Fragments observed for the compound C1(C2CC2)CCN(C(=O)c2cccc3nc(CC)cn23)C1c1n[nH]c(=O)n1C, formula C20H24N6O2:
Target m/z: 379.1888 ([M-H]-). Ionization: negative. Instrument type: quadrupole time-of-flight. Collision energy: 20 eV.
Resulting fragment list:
ABUNDANT (30-100%):
178.0972, 188.0825, 379.1904
LESS ABUNDANT (5-30%):
145.0757, 190.0975, 190.1037
LOW ABUNDANCE (0-5%):
233.1045, 233.1111
